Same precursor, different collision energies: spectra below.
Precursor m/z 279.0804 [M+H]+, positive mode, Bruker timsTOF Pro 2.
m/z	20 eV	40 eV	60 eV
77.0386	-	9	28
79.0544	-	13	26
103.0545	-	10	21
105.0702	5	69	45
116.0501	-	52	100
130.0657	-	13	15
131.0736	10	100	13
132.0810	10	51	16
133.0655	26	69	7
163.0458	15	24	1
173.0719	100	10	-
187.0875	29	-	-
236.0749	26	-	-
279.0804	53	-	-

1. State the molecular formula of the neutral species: C13H14N2O3S
2. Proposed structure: COC(=O)CSc1nnc(-c2ccc(C)c(C)c2)o1
